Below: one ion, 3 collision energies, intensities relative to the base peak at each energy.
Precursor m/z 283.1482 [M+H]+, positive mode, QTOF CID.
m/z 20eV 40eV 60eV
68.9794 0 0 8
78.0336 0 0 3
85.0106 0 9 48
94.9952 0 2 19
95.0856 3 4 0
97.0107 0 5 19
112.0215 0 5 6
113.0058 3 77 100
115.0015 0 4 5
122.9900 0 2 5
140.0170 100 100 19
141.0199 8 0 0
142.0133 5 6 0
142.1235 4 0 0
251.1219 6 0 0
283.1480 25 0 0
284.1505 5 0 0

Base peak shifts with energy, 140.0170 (C6H6NOS+) first, then 113.0058 (C5H5OS+) at the top of the ramp.
Q: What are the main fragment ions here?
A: 140.0170 C6H6NOS+, 113.0058 C5H5OS+, 97.0107 C5H5S+, 94.9952 C5H3S+, 85.0106 C4H5S+
Q: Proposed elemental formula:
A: C14H22N2O2S
Q: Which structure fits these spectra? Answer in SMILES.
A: COC1CCCCCC1NCc1cc(C(N)=O)cs1
Q: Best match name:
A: 5-{[(2-methoxycycloheptyl)amino]methyl}thiophene-3-carboxamide
